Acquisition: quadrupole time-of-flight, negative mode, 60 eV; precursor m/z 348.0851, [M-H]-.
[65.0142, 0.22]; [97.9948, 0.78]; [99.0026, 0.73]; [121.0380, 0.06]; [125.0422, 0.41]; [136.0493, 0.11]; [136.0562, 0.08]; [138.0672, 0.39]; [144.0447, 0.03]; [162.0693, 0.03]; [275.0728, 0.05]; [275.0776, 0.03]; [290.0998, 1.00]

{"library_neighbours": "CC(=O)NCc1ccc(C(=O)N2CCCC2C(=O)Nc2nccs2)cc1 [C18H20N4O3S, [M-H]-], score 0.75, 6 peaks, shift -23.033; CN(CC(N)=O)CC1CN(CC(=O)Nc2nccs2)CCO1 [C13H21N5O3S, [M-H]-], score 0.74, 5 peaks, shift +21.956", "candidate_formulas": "C15H19Cl2F2N3 (-0.1 ppm), C16H19N3O2S2 (+1.5 ppm), C21H16FNOS (-3.7 ppm), C15H16ClN5O3 (-5.1 ppm), C9H19F3N5O2PS (-7.3 ppm); 95 CHNOPSFCl formulas within 10 ppm", "formula": "C16H19N3O2S2", "fragments": "125.0422 C7H9S-, 99.0026 C3H3N2S-, 97.9948 C3H2N2S-", "smiles": "n1ccsc1NC(=O)C1CCCN1C(=O)c1cc(C)c(CC)s1"}
